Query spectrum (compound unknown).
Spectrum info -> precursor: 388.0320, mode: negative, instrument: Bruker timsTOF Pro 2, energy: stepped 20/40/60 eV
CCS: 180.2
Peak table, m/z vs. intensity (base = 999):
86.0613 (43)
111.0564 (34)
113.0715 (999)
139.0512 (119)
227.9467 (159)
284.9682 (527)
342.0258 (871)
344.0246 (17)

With [M+HCOO]- as the ion type, we get M = 388.0320 - 44.9982 = 343.0338.
Allowing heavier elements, C13H15BrFN3O2 fits at +1.8 ppm (RDBE 7).
Fragment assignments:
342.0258 C13H14BrFN3O2-, loss of formic acid from the adduct (CH2O2)
284.9682 C10H7BrFN2O2-, loss of C4H9NO2
227.9467 C8H4BrFNO-, loss of C6H12N2O3
139.0512 C6H7N2O2-, loss of C8H9BrFNO2
113.0715 C5H9N2O-, loss of C9H7BrFNO3
111.0564 C5H7N2O-, loss of C9H9BrFNO3
86.0613 C4H8NO-, loss of C10H8BrFN2O3
Annotated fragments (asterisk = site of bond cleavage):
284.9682 *C(=O)CNC(=O)NCc1cc(F)cc(Br)c1
227.9467 *C(=O)NCc1cc(F)cc(Br)c1
139.0512 *C(=O)NCC(=O)NCC=C
113.0715 *NCC(=O)NCC=C
The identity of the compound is C=CCNC(=O)CNC(=O)NCc1cc(F)cc(Br)c1, formula C13H15BrFN3O2.
